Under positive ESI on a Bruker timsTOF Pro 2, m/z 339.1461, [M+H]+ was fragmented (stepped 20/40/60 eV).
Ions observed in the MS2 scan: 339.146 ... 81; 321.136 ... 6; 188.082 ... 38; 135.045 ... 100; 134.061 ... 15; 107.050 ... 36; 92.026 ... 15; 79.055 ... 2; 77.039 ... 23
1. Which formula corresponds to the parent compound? C18H18N4O3
2. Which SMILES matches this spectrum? COc1ccc(-c2nc(CNC(=O)c3cccc(OC)c3)n[nH]2)cc1
3. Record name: 3-methoxy-N-{[5-(4-methoxyphenyl)-1H-1,2,4-triazol-3-yl]methyl}benzamide
